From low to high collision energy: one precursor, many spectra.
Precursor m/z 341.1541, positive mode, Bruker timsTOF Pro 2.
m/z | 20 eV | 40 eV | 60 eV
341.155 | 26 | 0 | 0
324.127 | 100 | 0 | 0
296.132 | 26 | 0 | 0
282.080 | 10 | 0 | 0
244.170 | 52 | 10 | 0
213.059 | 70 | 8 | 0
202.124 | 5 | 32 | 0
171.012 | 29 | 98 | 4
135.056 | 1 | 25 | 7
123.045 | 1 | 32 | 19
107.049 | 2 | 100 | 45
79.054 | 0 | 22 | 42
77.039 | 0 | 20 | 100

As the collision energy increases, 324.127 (C16H22NO4S+) gives way to 77.039 (C6H5+) as the dominant ion.
{"adduct": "[M+H]+", "fragments": "324.127 C16H22NO4S+, 296.132 C15H22NO3S+, 282.080 C13H16NO4S+, 213.059 C10H13O3S+, 171.012 C7H7O3S+, 107.049 C7H7O+, 79.054 C6H7+, 77.039 C6H5+", "formula": "C16H24N2O4S", "smiles": "Cc1cc(S(=O)(=O)N2CC(C)C(C(N)=O)C2)ccc1OC(C)C"}
